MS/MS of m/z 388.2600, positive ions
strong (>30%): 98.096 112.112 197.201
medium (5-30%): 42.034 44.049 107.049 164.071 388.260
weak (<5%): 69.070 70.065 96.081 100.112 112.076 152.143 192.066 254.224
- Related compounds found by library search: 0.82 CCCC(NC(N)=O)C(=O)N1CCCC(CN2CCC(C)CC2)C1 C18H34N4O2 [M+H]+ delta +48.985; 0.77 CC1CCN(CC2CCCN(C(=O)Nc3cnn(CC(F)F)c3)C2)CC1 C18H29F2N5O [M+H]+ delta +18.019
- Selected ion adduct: [M+H]+
- What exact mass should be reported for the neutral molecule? 387.2522
- Candidate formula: C22H33N3O3
- Note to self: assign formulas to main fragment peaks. 197.201 C12H25N2+, 164.071 C9H10NO2+, 112.112 C7H14N+, 107.049 C7H7O+, 98.096 C6H12N+, 70.065 C4H8N+, 44.049 C2H6N+, 42.034 C2H4N+
- Calculate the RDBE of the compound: 8
- Structure, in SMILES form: N1(C(=O)CNC(=O)COc2ccccc2)CCCC(CN2CCC(C)CC2)C1
- Instrument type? Orbitrap ID-X
- Collision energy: NCE 45
